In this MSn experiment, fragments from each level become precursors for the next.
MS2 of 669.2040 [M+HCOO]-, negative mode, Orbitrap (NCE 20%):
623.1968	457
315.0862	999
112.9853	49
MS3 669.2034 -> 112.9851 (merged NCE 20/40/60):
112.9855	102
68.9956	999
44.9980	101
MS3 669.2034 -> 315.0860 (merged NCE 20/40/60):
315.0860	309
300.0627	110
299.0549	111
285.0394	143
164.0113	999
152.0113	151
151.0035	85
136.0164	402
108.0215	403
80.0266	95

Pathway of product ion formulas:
C30H37O17- -(C13H22O11)-> C17H15O6-
Formula	C29H36O15
Name	Hesperidin methylchalcone
Smiles	COc1ccc(C=CC(=O)c2c(O)cc(OC3OC(COC4OC(C)C(O)C(O)C4O)C(O)C(O)C3O)cc2OC)cc1O
